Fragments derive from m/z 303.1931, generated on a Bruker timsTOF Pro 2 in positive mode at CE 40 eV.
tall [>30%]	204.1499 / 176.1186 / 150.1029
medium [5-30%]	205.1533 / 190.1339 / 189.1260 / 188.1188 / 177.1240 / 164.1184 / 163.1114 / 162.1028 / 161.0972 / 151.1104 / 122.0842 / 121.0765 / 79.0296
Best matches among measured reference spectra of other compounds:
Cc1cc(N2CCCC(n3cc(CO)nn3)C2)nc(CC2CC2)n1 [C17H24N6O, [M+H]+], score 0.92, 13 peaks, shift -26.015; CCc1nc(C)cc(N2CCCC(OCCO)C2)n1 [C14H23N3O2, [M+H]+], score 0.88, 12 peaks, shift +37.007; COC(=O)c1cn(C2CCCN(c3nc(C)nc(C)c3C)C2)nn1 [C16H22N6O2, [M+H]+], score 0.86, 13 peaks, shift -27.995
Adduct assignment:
[M+H]+
Uncharged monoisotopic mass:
302.1855
Assigned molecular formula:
C15H22N6O
In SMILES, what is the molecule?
CC(C)c1nccc(N2CCCC(n3cc(CO)nn3)C2)n1
